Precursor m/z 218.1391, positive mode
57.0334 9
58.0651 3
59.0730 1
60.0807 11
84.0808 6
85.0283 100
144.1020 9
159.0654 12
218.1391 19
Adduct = [M]+
Formula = C10H20NO4+
Fragments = 159.0654 C7H11O4+, 144.1020 C7H14NO2+, 85.0283 C4H5O2+, 60.0807 C3H10N+, 57.0334 C3H5O+
Diagnostic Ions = 85.0283 = acylcarnitine marker, 60.0807 = protonated trimethylamine, 58.0651 = dimethyliminium
Class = Fatty Acyls / Fatty acid esters
Groups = carboxylic acid; ester; quaternary ammonium
Smiles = CCC(=O)OC(CC(=O)O)C[N+](C)(C)C
Name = Propionyl-L-Carnitine
Instrument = Orbitrap ID-X, MSn scans merged into one pseudo-MS2
Collision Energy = stepped or merged NCE 20/30/40/60
